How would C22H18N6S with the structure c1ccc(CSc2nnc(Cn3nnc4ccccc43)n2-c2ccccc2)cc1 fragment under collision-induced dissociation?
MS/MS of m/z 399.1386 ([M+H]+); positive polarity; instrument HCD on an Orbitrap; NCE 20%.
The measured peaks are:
strong (>30%): 91.054 [C7H7+] 210.102 399.138 [C22H19N6S+]
medium (5-30%): 190.043 [C9H8N3S+] 280.087 281.098 [C16H15N3S+] 371.132
